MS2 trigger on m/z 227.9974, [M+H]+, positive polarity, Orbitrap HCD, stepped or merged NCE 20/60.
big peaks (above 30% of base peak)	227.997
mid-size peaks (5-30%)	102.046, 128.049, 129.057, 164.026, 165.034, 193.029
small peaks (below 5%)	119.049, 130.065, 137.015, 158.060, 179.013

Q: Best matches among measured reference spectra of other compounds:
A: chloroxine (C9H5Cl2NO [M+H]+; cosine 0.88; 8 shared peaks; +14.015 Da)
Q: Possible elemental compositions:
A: C5H6FNO6S (+0.6 ppm), C9H7ClNO2P (-0.7 ppm), C8H3ClFN3O2 (+1.5 ppm), C10H7Cl2NO (-1.5 ppm), C5H4ClF2N3O3 (-3.5 ppm); 6 CHNOPSFCl formulas within 5 ppm
Q: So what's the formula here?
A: C10H7Cl2NO
Q: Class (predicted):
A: Haloquinolines
Q: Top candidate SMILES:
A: Cc1ccc2c(Cl)cc(Cl)c(O)c2n1
Q: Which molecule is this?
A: Chlorquinaldol
